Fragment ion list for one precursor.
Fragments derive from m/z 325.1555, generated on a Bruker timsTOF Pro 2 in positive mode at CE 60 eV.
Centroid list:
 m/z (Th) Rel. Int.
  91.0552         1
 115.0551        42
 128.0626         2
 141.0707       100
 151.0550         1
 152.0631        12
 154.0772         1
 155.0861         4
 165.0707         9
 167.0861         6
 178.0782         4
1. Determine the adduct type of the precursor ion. [M+H]+
2. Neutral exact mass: 324.1474
3. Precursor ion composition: C19H21N2O3+
4. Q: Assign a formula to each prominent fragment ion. 165.0707 C13H9+, 152.0631 C12H8+, 141.0707 C11H9+
5. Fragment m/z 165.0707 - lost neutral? C6H12N2O3
6. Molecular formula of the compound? C19H20N2O3
7. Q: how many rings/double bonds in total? 11
8. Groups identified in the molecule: amide, benzene ring
9. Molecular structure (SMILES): NC(=O)C1(C(=O)N2CC(OCc3cccc4ccccc34)C2)CC1
